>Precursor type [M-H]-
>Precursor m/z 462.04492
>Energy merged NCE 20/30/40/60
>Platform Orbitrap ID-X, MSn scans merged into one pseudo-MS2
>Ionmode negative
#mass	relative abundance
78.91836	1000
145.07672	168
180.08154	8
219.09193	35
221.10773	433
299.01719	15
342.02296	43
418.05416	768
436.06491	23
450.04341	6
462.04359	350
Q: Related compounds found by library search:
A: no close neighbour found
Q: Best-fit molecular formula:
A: C23H18BrN3O3
Q: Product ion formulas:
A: 418.05416 C22H17BrN3O-; 342.02296 C16H13BrN3O-; 221.10773 C15H13N2-; 219.09193 C15H11N2-; 145.07672 C9H9N2-; 78.91836 Br-
Q: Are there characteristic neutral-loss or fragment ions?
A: 78.91836 = bromide
Q: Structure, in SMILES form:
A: Cc1cc(C=C(C#N)C(=O)Nc2cccc(Br)c2)c(C)n1-c1ccc(C(=O)O)cc1
